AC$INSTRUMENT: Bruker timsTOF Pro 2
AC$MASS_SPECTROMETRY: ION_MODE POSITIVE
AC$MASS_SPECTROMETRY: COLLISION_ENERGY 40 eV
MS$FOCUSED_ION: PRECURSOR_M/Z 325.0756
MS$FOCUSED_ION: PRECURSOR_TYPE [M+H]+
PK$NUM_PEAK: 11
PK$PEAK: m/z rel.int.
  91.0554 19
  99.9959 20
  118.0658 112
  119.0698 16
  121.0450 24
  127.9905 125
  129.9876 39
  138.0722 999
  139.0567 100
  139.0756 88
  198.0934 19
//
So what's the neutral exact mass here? 324.0677. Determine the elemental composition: C15H14ClFN2O3. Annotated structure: COC(=O)C(Cc1ccc(F)cc1)NC(=O)c1cc(Cl)c[nH]1.
